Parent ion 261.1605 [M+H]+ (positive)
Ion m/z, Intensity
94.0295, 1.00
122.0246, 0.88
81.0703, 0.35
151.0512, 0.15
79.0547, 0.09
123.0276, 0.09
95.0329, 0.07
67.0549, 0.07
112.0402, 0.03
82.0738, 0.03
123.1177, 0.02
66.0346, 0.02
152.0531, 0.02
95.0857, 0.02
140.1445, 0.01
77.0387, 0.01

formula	C15H20N2O2
precursor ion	C15H21N2O2+
fragments	122.0246 C6H4NO2+; 94.0295 C5H4NO+; 81.0703 C6H9+
smiles	C1C(C)C2CCCCC2N1C(=O)c1ncccc1O
name	2-(3-methyl-octahydro-1H-indole-1-carbonyl)pyridin-3-ol
instrument	Bruker timsTOF Pro 2
collision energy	40 eV
ccs	159.3
